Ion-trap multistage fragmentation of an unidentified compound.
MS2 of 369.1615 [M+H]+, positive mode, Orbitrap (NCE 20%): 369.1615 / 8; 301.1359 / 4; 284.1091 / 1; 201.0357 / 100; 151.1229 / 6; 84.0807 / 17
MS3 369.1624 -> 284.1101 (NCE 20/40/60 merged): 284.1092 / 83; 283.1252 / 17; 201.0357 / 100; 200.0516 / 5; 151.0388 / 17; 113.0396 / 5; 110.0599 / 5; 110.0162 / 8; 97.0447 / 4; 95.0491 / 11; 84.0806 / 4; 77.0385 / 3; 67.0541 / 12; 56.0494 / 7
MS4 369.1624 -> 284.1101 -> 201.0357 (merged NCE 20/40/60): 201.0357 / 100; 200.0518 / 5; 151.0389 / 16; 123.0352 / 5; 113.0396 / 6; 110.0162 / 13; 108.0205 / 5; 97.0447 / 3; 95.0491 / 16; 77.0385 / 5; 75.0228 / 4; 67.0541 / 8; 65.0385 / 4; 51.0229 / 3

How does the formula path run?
C18H23F2N2O4+ -(C4H7NO)-> C14H16F2NO3+ -(C5H9N)-> C9H7F2O3+
Neutral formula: C18H22F2N2O4. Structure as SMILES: C1CN(C(=O)c2ccc(OC)c(OC(F)F)c2)CCC1NC(=O)C1CC1.
